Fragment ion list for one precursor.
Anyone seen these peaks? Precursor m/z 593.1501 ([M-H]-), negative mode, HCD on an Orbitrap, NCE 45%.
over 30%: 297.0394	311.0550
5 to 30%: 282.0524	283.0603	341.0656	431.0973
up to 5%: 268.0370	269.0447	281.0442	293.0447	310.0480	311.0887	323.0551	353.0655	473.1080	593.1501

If [M-H]- is correct, the neutral compound is 593.1501 + 1.0073 = 594.1574 Da.
Mass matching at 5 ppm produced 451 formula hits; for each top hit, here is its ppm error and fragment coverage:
C23H28FN8O6PS -0.1 ppm, 100%
C30H20F2N8O4 -0.3 ppm, 100%
C27H30O15 -1.8 ppm, 99%
Candidate C27H30O15 preferred (-1.8 ppm, RDBE 13); candidates such as C30H20F2N8O4 achieve the same coverage only with more heteroatom kinds.
How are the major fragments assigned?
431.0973 C21H19O10-, loss of an anhydrohexose (C6H10O5)
341.0656 C18H13O7-, loss of C9H16O8
311.0550 C17H11O6-, loss of C10H18O9
297.0394 C16H9O6-, loss of C11H20O9
283.0603 C16H11O5-, loss of C11H18O10
282.0524 C16H10O5-, loss of C11H19O10
269.0447 C15H9O5-, loss of C12H20O10
Fragmentation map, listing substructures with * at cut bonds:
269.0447 *Oc1cc2oc(-c3ccc(O)cc3)cc(=O)c2c(O)c1*
Everything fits Saponarin, C27H30O15, SMILES O=c1cc(-c2ccc(O)cc2)oc2cc(OC3OC(CO)C(O)C(O)C3O)c(C3OC(CO)C(O)C(O)C3O)c(O)c12.
Name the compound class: Phenylpropanoids and polyketides > Flavonoids
